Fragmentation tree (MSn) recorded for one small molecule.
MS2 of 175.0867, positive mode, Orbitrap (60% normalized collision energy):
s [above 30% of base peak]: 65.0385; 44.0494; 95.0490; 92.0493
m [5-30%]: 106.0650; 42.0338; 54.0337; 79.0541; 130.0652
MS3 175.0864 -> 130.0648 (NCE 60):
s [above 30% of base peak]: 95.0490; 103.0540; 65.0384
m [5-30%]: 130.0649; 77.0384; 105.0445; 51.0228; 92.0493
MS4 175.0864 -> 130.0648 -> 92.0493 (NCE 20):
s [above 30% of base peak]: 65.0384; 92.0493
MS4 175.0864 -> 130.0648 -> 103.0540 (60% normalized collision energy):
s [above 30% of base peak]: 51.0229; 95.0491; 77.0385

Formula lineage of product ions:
C10H11N2O+ -(CH3NO)-> C9H8N+ -(C3H2)-> C6H6N+
C10H11N2O+ -(CH3NO)-> C9H8N+ -(CHN)-> C8H7+
Question: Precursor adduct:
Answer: [M+H]+
Question: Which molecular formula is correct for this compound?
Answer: C10H10N2O
Question: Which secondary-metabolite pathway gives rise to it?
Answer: Alkaloids; Anthranilic acid alkaloids
Question: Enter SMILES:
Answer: CC1=NN(c2ccccc2)C(=O)C1
Question: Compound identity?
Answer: edaravone
Question: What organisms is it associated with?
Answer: Homo sapiens
